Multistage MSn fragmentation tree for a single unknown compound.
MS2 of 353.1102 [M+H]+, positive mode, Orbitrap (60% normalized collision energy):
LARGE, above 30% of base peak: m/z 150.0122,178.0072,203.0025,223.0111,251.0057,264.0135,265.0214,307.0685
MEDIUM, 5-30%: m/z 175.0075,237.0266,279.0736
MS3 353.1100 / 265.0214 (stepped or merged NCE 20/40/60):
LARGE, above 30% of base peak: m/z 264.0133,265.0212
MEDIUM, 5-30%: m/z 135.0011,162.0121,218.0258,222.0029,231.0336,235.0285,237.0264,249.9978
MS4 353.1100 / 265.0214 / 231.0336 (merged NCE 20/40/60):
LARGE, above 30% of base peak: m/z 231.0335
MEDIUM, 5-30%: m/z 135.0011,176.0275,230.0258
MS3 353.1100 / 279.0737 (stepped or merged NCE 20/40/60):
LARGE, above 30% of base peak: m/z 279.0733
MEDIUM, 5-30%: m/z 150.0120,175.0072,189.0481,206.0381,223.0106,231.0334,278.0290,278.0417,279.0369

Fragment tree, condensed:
C15H21N4O2S2+, minus C5H12O gives C10H9N4OS2+, minus H2S gives C10H7N4OS+
C15H21N4O2S2+, minus C3H6O2 gives C12H15N4S2+
Identify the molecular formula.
C15H20N4O2S2
What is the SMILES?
C(C)OC(=O)c1sc2nc(SC)nc3c2c1NCN3CCCC
